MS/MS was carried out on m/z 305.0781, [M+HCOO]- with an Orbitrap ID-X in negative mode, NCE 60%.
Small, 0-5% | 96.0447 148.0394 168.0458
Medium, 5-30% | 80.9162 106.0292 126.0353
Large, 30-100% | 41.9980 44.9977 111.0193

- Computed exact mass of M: 260.0808
- Possible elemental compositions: C7H18Cl2N4O2 (-3.0 ppm), C10H13FN2O5 (-3.7 ppm), C9H16F3O3P (+3.8 ppm), C8H13ClN6O2 (+4.0 ppm); 13 CHNOPSFCl formulas within 5 ppm
- Which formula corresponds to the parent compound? C10H13FN2O5
- Signature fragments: 41.9980 = cyanate
- Number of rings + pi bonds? 5
- Compound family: Nucleosides, nucleotides, and analogues > Pyrimidine nucleosides > Pyrimidine 2-deoxyribonucleosides
- Structure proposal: CC1(F)C(O)C(CO)OC1n1ccc(=O)[nH]c1=O
